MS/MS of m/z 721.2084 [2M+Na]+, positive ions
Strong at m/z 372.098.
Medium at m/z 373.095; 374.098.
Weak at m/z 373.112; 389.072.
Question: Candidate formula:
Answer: C16H19N3O4S
Question: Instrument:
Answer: Bruker timsTOF Pro 2
Question: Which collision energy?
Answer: 20 eV
Question: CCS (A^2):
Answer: 245.7
